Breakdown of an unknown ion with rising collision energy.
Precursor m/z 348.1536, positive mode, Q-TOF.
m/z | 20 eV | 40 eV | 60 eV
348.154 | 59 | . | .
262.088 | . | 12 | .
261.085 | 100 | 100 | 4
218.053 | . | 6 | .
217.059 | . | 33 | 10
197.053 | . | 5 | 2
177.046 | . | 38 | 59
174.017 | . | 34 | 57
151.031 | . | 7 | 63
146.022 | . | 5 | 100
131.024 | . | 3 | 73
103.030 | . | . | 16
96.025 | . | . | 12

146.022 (C6H3F3N+) becomes the base peak at high energy, while 261.085 (C11H12F3N2O2+) holds that role at low energy.
Adduct: [M+H]+
Fragments: 261.085 C11H12F3N2O2+, 217.059 C9H8F3N2O+, 174.017 C7H3F3NO+, 146.022 C6H3F3N+
Formula: C15H20F3N3O3
Smiles: O=C(c1cccnc1C(F)(F)F)N(CCO)CCN1CCOCC1
